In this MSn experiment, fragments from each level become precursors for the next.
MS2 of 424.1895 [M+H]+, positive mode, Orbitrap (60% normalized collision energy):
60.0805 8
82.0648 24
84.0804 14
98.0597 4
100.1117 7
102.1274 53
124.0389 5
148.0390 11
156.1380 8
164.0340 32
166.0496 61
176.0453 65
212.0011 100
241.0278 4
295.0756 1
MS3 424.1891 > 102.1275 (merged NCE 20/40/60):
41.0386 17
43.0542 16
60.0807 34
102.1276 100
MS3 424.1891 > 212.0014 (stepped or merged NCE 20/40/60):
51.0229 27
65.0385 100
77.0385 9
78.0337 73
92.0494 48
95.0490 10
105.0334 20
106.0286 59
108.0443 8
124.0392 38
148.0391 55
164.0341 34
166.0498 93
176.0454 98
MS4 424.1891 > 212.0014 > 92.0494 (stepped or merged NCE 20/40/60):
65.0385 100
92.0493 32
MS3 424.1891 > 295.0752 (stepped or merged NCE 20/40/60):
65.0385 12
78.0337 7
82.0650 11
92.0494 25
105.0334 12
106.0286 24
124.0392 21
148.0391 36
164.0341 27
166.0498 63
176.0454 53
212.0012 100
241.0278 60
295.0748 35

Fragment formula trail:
C20H30N3O5S+ -(C14H14N2O5S)-> C6H16N+
C20H30N3O5S+ -(C12H24N2O)-> C8H6NO4S+ -(C2O4S)-> C6H6N+
C20H30N3O5S+ -(C7H15NO)-> C13H15N2O4S+
formula: C20H29N3O5S
smiles: CCCN(CCC)C(=O)C1CCN(S(=O)(=O)c2ccc3c(c2)NC(=O)CO3)CC1
